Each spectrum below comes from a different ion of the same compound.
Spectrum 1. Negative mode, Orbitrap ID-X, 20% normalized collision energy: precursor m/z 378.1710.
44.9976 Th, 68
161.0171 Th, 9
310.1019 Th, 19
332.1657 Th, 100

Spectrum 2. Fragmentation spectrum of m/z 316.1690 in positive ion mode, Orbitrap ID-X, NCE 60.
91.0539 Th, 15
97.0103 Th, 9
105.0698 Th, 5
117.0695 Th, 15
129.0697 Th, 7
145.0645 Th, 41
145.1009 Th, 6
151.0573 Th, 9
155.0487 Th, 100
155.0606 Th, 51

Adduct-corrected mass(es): 333.1728 from 378.1710 as [M+HCOO]-, 333.1723 from 316.1690 as [M+H-H2O]+.
formula	C22H23NO2
fragments	from the [M+H-H2O]+ precursor, 155.0487 C11H7O+; 145.0645 C10H9O+; 129.0697 C10H9+; 117.0695 C9H9+; 91.0539 C7H7+
smiles	CC(O)(CCc1ccccc1)CNC(=O)c1cccc2ccccc12
